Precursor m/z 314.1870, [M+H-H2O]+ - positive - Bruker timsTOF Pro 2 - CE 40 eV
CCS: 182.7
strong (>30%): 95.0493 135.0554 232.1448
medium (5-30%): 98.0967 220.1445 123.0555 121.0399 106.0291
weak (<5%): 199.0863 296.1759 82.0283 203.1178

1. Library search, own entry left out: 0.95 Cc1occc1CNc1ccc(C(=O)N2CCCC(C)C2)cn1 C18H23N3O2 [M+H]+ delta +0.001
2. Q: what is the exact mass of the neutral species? 331.1896
3. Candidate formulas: C18H25N3O3 (+2.1 ppm), C17H30ClNO3 (-3.4 ppm), C15H29ClF3NO (+4.0 ppm), C15H26F5NO (-9.6 ppm); 23 CHNOPSFCl formulas within 10 ppm
4. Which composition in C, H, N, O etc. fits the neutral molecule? C18H25N3O3
5. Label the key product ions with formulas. 232.1448 C13H18N3O+, 135.0554 C7H7N2O+, 95.0493 C6H7O+
6. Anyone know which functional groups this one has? amide; alcohol; tertiary amine; nitrile; benzene ring; piperazine
7. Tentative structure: N#Cc1ccccc1OC(C)C(=O)N1CCN(CC(O)CC)CC1
